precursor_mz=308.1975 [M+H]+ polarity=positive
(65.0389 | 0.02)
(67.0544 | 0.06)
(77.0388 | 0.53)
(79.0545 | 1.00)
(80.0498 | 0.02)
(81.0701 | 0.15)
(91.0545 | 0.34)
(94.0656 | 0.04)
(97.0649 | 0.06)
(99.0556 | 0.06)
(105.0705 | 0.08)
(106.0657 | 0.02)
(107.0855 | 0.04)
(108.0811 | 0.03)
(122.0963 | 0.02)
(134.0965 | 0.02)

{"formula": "C16H25N3O3", "precursor_ion": "C16H26N3O3+", "fragments": "105.0705 C8H9+, 99.0556 C4H7N2O+, 97.0649 C6H9O+, 91.0545 C7H7+, 81.0701 C6H9+, 79.0545 C6H7+, 77.0388 C6H5+, 67.0544 C5H7+", "groups": "amide, secondary amine", "smiles": "CCOC1CC(NCC(=O)Nc2cc(C)on2)C12CCCC2", "instrument": "Bruker timsTOF Pro 2", "collision_energy": "60 eV", "ccs": "177.3"}
